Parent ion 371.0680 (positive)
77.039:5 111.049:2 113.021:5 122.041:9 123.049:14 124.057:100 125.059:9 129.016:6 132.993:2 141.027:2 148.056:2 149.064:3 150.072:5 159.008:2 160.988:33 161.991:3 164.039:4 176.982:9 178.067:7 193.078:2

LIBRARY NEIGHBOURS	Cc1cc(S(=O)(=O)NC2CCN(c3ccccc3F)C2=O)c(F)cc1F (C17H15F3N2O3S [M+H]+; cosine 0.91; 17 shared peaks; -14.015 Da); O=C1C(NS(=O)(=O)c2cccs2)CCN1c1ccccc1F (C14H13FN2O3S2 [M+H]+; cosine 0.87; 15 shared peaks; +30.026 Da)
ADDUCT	[M+H]+
NEUTRAL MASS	370.0599
CANDIDATE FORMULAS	C16H13F3N2O3S (+2.2 ppm), C12H17F6O2PS (+4.4 ppm), C10H14F3N6O2PS (+5.0 ppm); 179 CHNOPSFCl formulas within 10 ppm
FORMULA	C16H13F3N2O3S
FRAGMENTS	178.067 C10H9FNO+; 176.982 C6H3F2O2S+; 77.039 C6H5+
DIAGNOSTIC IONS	77.039 = phenyl
SMILES	c1cccc(F)c1N1CCC(NS(=O)(=O)c2c(F)cccc2F)C1=O
NAME	2,6-difluoro-N-[1-(2-fluorophenyl)-2-oxopyrrolidin-3-yl]benzene-1-sulfonamide
INSTRUMENT	Bruker timsTOF Pro 2
COLLISION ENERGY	40 eV
CCS	175.6
